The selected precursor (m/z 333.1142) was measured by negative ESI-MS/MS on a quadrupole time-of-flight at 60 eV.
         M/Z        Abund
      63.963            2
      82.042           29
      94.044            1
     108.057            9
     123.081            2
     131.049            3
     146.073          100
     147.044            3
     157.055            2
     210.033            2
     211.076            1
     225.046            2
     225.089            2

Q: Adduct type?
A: [M-H]-
Q: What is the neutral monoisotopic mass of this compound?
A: 334.1212
Q: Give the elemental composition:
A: C14H18N6O2S
Q: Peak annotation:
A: 146.073 C8H8N3-, 108.057 C5H6N3-, 82.042 C3H4N3-
Q: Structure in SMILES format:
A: Cc1nn(C)c2ncc(S(=O)(=O)Nc3ccnn3C(C)C)cc12
